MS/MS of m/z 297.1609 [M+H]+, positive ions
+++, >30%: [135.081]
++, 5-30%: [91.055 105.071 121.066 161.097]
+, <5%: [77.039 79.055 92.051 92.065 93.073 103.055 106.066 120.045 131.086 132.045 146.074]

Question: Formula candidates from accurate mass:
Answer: C16H25O3P (-1.7 ppm), C9H22FN6O2P (+3.5 ppm), C18H20N2O2 (+3.9 ppm), C11H17FN8O (+9.1 ppm), C8H24N8S2 (-9.8 ppm); 25 CHNOPSFCl formulas within 10 ppm
Question: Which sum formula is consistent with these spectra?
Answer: C18H20N2O2
Question: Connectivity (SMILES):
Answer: C1Cc2cc(OC)ccc2CN(C(=O)Nc2ccccc2)C1
Question: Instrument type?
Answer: Bruker timsTOF Pro 2
Question: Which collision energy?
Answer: 40 eV
